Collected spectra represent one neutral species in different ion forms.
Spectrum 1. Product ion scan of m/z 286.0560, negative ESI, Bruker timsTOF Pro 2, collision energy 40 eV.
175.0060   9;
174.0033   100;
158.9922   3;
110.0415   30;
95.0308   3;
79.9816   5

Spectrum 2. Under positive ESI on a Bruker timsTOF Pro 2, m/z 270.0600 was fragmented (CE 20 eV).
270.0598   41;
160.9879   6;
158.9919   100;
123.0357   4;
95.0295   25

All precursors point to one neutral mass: 287.0633 from 286.0560 as [M-H]-, 287.0633 from 270.0600 as [M+H-H2O]+.
- Proposed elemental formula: C12H14FNO4S
- MS2 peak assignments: from the [M+H-H2O]+ precursor, 158.9919 C6H4FO2S+, 123.0357 C3H9NO2S+, 95.0295 C6H4F+
- SMILES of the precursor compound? C1CC(C(=O)O)CC1NS(=O)(=O)c1ccc(F)cc1
